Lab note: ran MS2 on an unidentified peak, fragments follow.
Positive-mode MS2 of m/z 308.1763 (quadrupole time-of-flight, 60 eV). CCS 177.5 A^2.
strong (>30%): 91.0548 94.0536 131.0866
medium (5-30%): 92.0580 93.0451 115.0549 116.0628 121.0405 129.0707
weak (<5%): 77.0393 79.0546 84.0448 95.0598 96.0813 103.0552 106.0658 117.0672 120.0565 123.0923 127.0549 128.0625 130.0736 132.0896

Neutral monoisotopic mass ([M+H]+): 308.1763 - 1.0073 = 307.1690 Da
Formula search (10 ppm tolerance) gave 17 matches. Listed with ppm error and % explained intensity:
C19H21N3O +1.8 ppm, 82%
C16H22FN3O2 -1.9 ppm, 82%
C12H18FN9 +6.8 ppm, 75%
C16H25N3OS -9.1 ppm, 82%
Parsimony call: C19H21N3O (+1.8 ppm, RDBE 11) beats C16H22FN3O2, which covers the fragments equally but needs more heteroatom kinds.
Peak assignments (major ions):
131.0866 C10H11+, loss of C9H11N3O
129.0707 C10H9+, loss of C9H13N3O
121.0405 C6H5N2O+, loss of C13H17N
120.0565 C6H6N3+, loss of C13H16O
116.0628 C9H8+, loss of C10H14N3O
115.0549 C9H7+, loss of C10H15N3O
94.0536 C5H6N2+, loss of C14H16NO
93.0451 C5H5N2+, loss of C14H17NO
91.0548 C7H7+, loss of C12H15N3O; benzyl/tropylium
These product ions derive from O=C(Cc1cncnc1)N(C1CC1)C1CCCc2ccccc21, molecular formula C19H21N3O.
